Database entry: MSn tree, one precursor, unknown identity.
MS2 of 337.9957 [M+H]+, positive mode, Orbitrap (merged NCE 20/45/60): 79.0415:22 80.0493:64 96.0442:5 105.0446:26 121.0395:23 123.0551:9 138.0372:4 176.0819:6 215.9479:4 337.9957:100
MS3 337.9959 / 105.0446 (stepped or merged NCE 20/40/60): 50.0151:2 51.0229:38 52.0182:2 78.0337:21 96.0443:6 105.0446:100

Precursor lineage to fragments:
C13H13BrN3OS+, minus C7H8BrNOS gives C6H5N2+
{"formula": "C13H12BrN3OS", "smiles": "CCC(=NNC(=O)c1cccnc1)c1ccc(Br)s1"}
